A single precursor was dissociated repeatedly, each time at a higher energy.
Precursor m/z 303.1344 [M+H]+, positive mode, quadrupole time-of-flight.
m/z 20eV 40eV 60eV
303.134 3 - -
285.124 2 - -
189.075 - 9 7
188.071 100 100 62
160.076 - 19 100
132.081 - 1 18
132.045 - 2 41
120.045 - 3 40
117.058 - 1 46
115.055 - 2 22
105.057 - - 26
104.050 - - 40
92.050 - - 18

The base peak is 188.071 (C11H10NO2+) when the collision energy is low and 160.076 (C10H10NO+) when it is high.
Q: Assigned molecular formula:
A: C16H18N2O4
Q: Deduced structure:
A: C1C(NC(=O)c2ccc(N3CCCC3=O)cc2)CC1C(=O)O
